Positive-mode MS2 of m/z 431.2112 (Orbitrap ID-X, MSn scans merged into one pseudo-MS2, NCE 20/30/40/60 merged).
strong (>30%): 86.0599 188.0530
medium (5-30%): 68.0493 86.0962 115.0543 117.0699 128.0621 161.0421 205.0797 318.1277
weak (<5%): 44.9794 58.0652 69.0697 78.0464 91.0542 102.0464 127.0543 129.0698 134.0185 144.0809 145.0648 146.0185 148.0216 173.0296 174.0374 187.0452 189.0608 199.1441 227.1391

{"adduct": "[M+H]+", "formula": "C22H30N4O3S", "precursor_ion": "C22H31N4O3S+", "fragments": "318.1277 C16H20N3O2S+, 188.0530 C11H10NS+, 86.0599 C4H8NO+", "diagnostic_ions": "91.0542 = benzyl/tropylium", "smiles": "Cc1ncsc1-c1ccc(CNC(=O)C2CC(O)CN2C(=O)C(N)C(C)(C)C)cc1"}
